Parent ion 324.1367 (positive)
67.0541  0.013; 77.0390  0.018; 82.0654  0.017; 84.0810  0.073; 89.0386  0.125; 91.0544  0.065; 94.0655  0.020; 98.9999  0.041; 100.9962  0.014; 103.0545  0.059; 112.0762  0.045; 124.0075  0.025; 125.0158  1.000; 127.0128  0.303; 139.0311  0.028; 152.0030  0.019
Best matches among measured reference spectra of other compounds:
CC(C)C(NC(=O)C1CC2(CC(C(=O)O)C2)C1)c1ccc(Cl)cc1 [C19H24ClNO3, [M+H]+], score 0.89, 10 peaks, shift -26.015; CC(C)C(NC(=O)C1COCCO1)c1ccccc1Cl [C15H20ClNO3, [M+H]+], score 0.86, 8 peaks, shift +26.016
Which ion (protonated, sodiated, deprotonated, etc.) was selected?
[M+H]+
Candidate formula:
C17H22ClNO3
What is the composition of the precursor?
C17H23ClNO3+
Interpreted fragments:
125.0158 C7H6Cl+, 89.0386 C7H5+, 84.0810 C5H10N+
Putative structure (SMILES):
CC(C)C(C(=O)N1CCC(C(=O)O)CC1)c1cccc(Cl)c1
MS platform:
Bruker timsTOF Pro 2
CE:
60 eV
CCS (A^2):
175.3
